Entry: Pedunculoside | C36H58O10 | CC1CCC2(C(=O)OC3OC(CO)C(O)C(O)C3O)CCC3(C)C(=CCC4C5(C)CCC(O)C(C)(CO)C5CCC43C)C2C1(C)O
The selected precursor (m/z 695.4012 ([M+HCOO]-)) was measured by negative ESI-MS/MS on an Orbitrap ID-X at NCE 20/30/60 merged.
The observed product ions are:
695.396 5
487.341 100 C30H47O5-
469.331 6 C30H45O4-
437.305 6 C29H41O3-
279.123 3 C15H19O5-
207.050 20 C7H11O7-
44.998 4 CHO2-
